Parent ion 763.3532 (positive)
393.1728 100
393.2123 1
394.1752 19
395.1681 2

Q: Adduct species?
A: [2M+Na]+
Q: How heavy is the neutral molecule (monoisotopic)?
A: 370.1827
Q: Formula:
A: C20H26N4OS
Q: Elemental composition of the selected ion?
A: C40H52N8NaO2S2+
Q: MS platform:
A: Bruker timsTOF Pro 2
Q: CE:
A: 40 eV
Q: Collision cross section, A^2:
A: 273.5
